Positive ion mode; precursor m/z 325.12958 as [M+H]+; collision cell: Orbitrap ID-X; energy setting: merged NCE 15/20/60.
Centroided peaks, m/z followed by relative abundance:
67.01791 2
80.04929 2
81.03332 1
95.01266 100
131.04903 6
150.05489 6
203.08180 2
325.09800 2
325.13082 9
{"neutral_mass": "324.1222", "precursor_ion": "C17H17N4O3+", "fragments": "150.05489 C8H8NO2+, 95.01266 C5H3O2+", "formula": "C17H16N4O3", "rdbe": "12", "groups": "amide; benzene ring; furan", "smiles": "O=C(c1ccoc1)N1CC(n2cc(COc3ccccc3)nn2)C1"}
